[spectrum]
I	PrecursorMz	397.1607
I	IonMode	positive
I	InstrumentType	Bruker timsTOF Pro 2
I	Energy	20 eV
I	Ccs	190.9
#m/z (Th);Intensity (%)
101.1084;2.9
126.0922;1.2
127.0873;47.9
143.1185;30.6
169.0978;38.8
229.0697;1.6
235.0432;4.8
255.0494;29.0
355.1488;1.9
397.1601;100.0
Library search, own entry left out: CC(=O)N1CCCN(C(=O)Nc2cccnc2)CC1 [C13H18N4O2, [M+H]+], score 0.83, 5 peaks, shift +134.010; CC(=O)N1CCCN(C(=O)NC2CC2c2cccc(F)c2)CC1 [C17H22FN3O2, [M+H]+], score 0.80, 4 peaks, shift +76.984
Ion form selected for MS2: [M+H]+
Possible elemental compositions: C18H30ClFO4S (-0.8 ppm), C17H19F3N6O2 (+3.2 ppm), C14H23F3N6O2S (-5.3 ppm), C20H26F2N2S2 (+7.3 ppm); 134 CHNOPSFCl formulas within 10 ppm
Predicted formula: C17H19F3N6O2
Which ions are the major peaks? 255.0494 C10H6F3N4O+; 169.0978 C8H13N2O2+; 143.1185 C7H15N2O+; 127.0873 C6H11N2O+
Which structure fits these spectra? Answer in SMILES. CC(=O)N1CCN(C(=O)Nc2ccn(-c3ncccc3C(F)(F)F)n2)C(C)C1
